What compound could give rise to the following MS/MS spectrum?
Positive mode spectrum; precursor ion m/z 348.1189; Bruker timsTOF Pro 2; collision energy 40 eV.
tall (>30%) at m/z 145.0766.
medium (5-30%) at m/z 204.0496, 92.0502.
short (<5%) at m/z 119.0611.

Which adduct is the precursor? [M+H]+. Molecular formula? C15H12F3N7. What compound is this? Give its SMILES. c1(C(C)Nc2cc(C(F)(F)F)nc3ncnn23)nc2ccccc2[nH]1.
